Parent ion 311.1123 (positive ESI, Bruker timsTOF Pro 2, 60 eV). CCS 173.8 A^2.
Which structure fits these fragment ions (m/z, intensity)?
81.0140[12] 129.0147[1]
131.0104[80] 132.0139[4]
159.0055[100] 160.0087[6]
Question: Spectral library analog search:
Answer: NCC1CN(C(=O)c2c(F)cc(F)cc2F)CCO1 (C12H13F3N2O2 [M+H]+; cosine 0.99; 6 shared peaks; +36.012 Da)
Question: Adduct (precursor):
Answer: [M+H]+
Question: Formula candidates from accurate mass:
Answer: C10H19ClN4O5 (+2.0 ppm), C14H13F3N4O (+2.8 ppm), C16H19FO3S (+3.6 ppm), C10H19ClF4N2O2 (-6.8 ppm), C9H16F2N6O2S (+8.6 ppm); 46 CHNOPSFCl formulas within 10 ppm
Question: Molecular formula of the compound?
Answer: C14H13F3N4O
Question: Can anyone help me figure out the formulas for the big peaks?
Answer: 159.0055 C7H2F3O+; 131.0104 C6H2F3+
Question: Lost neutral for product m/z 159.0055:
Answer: C7H12N4
Question: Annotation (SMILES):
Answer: O=C(c1cc(F)c(F)cc1F)N1CCC(n2ccnn2)CC1
